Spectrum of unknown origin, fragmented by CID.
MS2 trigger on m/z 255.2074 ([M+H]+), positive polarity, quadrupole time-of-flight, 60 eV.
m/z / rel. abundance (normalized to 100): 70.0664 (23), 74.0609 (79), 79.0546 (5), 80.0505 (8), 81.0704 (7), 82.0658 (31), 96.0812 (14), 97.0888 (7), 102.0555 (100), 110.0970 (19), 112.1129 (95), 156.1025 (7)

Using [M+H]+, the arithmetic 255.2074 - 1.0073 gives 254.2001 Da for M.
10 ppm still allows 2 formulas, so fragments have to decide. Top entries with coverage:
C14H26N2O2 +2.7 ppm, 94%
C7H23FN8O +8.8 ppm, 22%
The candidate C14H26N2O2 wins on explained fragment intensity; error +2.7 ppm, RDBE 3.
Subformula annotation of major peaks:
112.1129 C7H14N+, loss of C7H13NO2
110.0970 C7H12N+, loss of C7H15NO2
102.0555 C4H8NO2+, loss of C10H19N
96.0812 C6H10N+, loss of C8H17NO2
82.0658 C5H8N+, loss of C9H19NO2
74.0609 C3H8NO+, loss of C11H19NO
70.0664 C4H8N+, loss of C10H19NO2
Structural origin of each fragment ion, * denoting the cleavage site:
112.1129 *CN1CCC(C)CC1
110.0970 *CN1CCC(C)CC1
96.0812 *N1CCC(C)CC1
Annotation: CC1CCN(CC2CCCN(CC(=O)O)C2)CC1, C14H26N2O2
